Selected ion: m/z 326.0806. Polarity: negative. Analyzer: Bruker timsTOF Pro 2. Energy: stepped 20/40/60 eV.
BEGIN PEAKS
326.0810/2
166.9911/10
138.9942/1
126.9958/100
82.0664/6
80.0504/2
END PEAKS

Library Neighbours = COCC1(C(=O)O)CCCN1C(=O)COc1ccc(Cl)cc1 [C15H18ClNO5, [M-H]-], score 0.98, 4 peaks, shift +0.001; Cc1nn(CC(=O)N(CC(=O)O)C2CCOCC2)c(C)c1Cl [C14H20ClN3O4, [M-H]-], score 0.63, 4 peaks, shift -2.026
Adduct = [M-H]-
Candidate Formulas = C15H18ClNO5 (+1.6 ppm), C19H12F3NO (+2.4 ppm), C11H16F3N3O3S (+4.4 ppm), C8H18ClF4N5S (-8.8 ppm); 68 CHNOPSFCl formulas within 10 ppm
Formula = C15H18ClNO5
Smiles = COCC1(C(=O)O)CCCN1C(=O)COc1cccc(Cl)c1
